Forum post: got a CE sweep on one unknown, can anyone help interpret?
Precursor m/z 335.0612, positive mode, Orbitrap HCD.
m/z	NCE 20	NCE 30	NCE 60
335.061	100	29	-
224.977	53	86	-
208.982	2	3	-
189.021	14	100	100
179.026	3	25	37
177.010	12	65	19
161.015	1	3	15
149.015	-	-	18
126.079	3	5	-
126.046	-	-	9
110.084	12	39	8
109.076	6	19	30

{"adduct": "[M+H]+", "fragments": "224.977 C10H6ClO2S+; 161.015 C10H6Cl+; 110.084 C6H10N2+; 109.076 C6H9N2+", "formula": "C16H15ClN2O2S", "smiles": "CCc1nc(C)cn1S(=O)(=O)c1ccc(Cl)c2ccccc12"}
